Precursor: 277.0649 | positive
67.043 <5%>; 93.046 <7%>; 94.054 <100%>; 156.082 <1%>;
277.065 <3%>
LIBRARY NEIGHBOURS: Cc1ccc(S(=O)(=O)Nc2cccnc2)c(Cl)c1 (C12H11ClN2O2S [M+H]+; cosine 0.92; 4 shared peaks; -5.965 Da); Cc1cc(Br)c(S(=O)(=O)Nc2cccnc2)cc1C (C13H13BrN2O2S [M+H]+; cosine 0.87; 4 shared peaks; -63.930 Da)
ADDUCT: [M+H]+
CANDIDATE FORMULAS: C11H6F2N6O (+1.8 ppm), C13H12N2O3S (+2.8 ppm), C13H12F4S (-7.1 ppm), C14H13O4P (+9.0 ppm); 48 CHNOPSFCl formulas within 10 ppm
FORMULA: C13H12N2O3S
FRAGMENTS: 94.054 C5H6N2+, 93.046 C5H5N2+
RDBE: 9
GROUPS: sulfonamide; benzene ring; pyridine
SMILES: O=S(=O)(Nc1cccnc1)c1ccc2c(c1)COC2
INSTRUMENT: Bruker timsTOF Pro 2
COLLISION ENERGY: 40 eV
CCS: 167.3
